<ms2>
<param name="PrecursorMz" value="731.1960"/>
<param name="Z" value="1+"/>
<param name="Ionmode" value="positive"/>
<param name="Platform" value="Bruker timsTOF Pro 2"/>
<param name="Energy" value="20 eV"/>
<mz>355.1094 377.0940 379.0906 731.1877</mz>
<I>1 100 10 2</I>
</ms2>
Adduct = [2M+Na]+
Formula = C19H18N2O3S
Precursor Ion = C38H36N4NaO6S2+
